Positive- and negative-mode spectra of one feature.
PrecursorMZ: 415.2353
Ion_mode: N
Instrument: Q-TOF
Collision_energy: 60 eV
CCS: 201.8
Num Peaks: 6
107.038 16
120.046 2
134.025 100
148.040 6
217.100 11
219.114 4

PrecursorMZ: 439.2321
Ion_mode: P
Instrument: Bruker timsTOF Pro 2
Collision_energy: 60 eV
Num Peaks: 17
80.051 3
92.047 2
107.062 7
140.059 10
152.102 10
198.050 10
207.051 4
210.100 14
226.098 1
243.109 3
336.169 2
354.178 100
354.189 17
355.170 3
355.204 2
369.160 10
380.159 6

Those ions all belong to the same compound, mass 416.2426 from 415.2353 as [M-H]-, 416.2429 from 439.2321 as [M+Na]+.
FORMULA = C22H32N4O4
FRAGMENTS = from the [M-H]- precursor, 219.114 C12H15N2O2-, 217.100 C12H13N2O2-, 148.040 C8H6NO2-, 134.025 C7H4NO2-
SMILES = CC(C)NC(=O)N1CCCC(C(=O)Nc2cccc(OCC(=O)N3CCCC3)c2)C1
